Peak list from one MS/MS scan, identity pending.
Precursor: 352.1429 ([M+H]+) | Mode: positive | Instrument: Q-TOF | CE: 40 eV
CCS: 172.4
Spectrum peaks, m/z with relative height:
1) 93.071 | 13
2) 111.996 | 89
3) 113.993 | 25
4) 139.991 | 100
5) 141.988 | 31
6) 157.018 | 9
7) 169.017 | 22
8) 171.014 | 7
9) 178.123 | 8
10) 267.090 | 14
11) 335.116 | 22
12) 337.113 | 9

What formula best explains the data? C17H22ClN3O3
Identify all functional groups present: amide, pyridine, piperidine, aryl chloride
SMILES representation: C1(C(N)=O)CCOC1CC1CCN(C(=O)c2ncccc2Cl)CC1
